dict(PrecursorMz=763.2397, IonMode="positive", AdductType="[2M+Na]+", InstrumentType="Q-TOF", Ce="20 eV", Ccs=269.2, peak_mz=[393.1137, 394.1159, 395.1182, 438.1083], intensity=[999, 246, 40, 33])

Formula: C19H16F2N4O2
